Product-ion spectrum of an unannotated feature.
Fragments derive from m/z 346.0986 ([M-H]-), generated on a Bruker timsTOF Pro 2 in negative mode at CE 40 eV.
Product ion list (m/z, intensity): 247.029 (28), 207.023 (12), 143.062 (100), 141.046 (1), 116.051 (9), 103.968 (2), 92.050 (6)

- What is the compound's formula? C15H17N5O3S
- Name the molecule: N-(5-tert-butyl-1,2,4-oxadiazol-3-yl)-1-phenyl-1H-pyrazole-4-sulfonamide
- Structure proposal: CC(C)(C)c1nc(NS(=O)(=O)c2cnn(-c3ccccc3)c2)no1
